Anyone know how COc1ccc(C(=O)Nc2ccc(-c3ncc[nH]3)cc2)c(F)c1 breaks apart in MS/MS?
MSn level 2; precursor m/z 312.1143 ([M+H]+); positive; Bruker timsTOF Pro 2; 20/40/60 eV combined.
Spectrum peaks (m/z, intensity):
low abundance (≤ 5 %) | 95.0296 [C6H4F+]
less abundant (5–30 %) | 110.0168; 132.0685; 139.0195 [C7H4FO2+]; 159.0794; 161.0713
abundant (> 30 %) | 153.0350 [C8H6FO2+]; 312.1151 [C17H15FN3O2+]
CCS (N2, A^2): 178.6
